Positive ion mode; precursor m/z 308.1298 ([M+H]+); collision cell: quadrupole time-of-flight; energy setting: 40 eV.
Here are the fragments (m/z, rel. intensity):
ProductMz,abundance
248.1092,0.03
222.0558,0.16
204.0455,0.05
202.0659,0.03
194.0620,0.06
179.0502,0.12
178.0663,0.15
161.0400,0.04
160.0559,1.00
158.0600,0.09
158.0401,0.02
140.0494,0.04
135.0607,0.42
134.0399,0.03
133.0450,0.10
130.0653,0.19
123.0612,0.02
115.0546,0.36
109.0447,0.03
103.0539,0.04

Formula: C16H18FNO4
Smiles: O=C(O)c1cc2c(cc1F)CCN(C(=O)CC1(O)CCC1)C2
